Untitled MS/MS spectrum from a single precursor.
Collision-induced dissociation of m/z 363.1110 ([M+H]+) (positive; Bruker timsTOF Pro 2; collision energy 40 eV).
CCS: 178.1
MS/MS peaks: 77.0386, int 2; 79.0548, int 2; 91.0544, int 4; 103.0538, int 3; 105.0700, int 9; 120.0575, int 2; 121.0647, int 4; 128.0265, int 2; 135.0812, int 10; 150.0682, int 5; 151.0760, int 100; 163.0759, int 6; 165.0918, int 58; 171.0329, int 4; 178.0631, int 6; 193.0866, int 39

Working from [M+H]+: M = 363.1110 - 1.0073 = 362.1037 Da.
Taking C18H19ClN2O4 from the 116 candidates at 10 ppm (+1.1 ppm error, RDBE 10).
Fragment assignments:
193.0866 C11H13O3+, loss of C7H7ClN2O
165.0918 C10H13O2+, loss of C8H7ClN2O2
151.0760 C9H11O2+, loss of C9H9ClN2O2
135.0812 C9H11O+, loss of C9H9ClN2O3
105.0700 C8H9+, loss of C10H11ClN2O4
Annotation: COc1cc(CCC(=O)Nc2ccc(Cl)c(C(N)=O)c2)cc(OC)c1, C18H19ClN2O4
